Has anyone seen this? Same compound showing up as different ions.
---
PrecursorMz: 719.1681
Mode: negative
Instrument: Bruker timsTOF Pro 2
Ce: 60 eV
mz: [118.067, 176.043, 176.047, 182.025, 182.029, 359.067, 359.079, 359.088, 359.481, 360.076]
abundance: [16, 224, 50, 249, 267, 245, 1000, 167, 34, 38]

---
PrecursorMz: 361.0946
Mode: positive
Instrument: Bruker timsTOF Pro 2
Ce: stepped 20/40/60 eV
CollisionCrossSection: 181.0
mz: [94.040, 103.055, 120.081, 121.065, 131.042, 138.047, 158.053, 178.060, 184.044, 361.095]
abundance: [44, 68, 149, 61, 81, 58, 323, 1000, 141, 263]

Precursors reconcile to 360.0877 from 719.1681 as [2M-H]-; 360.0873 from 361.0946 as [M+H]+.
Question: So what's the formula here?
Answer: C14H15F3N4O2S
Question: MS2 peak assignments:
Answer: from the [2M-H]- precursor, 359.079 C14H14F3N4O2S-, 176.043 C6H5F3N3-
Question: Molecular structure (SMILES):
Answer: CC(c1ccc(S(N)(=O)=O)cc1)N(C)c1nccc(C(F)(F)F)n1
